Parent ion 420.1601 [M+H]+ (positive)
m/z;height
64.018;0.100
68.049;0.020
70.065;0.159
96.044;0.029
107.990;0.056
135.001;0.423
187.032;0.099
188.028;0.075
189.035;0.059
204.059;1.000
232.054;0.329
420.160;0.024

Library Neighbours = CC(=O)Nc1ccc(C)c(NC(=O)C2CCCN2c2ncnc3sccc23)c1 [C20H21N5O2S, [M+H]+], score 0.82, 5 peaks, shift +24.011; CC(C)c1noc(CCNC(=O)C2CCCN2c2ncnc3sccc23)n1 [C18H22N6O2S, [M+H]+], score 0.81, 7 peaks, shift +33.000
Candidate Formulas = C21H21N7OS (0.0 ppm), C12H24ClF6N5O2 (+1.3 ppm), C16H21F4N7S (+3.1 ppm), C22H23F2NO5 (-3.8 ppm), C26H18FN5 (-4.3 ppm); 76 CHNOPSFCl formulas within 5 ppm
Formula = C21H21N7OS
Fragments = 232.054 C11H10N3OS+, 204.059 C10H10N3S+, 135.001 C6H3N2S+
Diagnostic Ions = 70.065 = pyrrolinium (proline/pyrrolidine immonium)
Smiles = O=C(NCc1cccc(Cn2cncn2)c1)C1CCCN1c1ncnc2sccc12
Instrument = Orbitrap ID-X, MSn scans merged into one pseudo-MS2
Collision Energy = NCE 20/30/40/60 merged
